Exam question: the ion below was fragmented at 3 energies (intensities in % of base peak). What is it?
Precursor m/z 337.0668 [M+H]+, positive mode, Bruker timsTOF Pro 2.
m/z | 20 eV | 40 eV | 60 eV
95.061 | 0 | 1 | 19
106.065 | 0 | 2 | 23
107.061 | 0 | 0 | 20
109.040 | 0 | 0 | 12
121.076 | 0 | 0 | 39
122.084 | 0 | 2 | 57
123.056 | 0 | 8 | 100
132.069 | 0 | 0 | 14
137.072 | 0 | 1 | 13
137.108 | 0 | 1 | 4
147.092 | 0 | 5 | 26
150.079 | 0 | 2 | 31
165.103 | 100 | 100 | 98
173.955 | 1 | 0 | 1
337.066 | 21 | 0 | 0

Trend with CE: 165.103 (C9H13N2O+) dominant early, 123.056 (C6H7N2O+) dominant late.
FRAGMENTS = 165.103 C9H13N2O+; 150.079 C8H10N2O+; 147.092 C9H11N2+; 132.069 C8H8N2+; 123.056 C6H7N2O+; 122.084 C7H10N2+; 121.076 C7H9N2+; 109.040 C5H5N2O+
FORMULA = C14H17BrN4O
SMILES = Cn1cc(C(=O)Nc2ccncc2Br)c(C(C)(C)C)n1
NAME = N-(3-bromopyridin-4-yl)-3-tert-butyl-1-methyl-1H-pyrazole-4-carboxamide
